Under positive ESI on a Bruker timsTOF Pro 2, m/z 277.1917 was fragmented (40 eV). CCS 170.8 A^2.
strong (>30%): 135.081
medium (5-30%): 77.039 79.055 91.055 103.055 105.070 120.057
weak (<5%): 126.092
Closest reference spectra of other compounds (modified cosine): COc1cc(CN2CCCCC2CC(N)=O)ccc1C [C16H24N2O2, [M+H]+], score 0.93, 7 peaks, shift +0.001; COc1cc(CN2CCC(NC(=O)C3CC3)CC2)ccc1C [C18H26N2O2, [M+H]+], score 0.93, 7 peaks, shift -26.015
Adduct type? [M+H]+
Mass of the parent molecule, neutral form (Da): 276.1838
Elemental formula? C16H24N2O2
Annotated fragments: 135.081 C9H11O+; 120.057 C8H8O+; 105.070 C8H9+; 103.055 C8H7+; 91.055 C7H7+; 79.055 C6H7+; 77.039 C6H5+
Functional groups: amide, methoxy, tertiary amine, benzene ring, piperidine
Any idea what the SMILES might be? COc1cc(CN2CCCC(CC(N)=O)C2)ccc1C
Record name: 2-{1-[(3-methoxy-4-methylphenyl)methyl]piperidin-3-yl}acetamide
